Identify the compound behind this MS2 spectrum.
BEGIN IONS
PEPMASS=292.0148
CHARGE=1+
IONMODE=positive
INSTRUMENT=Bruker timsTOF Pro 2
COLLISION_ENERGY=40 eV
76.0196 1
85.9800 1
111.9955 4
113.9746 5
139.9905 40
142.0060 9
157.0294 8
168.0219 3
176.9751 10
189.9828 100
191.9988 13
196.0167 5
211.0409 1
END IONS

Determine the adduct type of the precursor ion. [M+H]+. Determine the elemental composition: C11H11Cl2NO4. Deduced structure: COc1c(Cl)cc(NC(=O)C(C)C(=O)O)cc1Cl.
